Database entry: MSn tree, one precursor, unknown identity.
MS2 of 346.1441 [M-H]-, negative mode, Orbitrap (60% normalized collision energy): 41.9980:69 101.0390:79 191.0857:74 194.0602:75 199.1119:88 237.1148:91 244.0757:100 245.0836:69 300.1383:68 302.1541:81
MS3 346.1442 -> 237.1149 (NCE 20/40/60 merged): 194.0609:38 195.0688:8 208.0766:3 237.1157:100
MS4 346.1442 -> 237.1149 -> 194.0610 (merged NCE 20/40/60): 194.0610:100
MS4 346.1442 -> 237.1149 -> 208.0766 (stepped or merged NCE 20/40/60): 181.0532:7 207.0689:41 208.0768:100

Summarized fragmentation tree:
C22H20NO3- -(C6H5O2)-> C16H15NO- -(C3H7)-> C13H8NO-
C22H20NO3- -(C6H5O2)-> C16H15NO- -(C2H5)-> C14H10NO-
Based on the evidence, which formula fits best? C22H21NO3. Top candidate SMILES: CCCCc1c(O)[nH]c(-c2ccccc2)c(C(=O)c2ccccc2)c1=O.
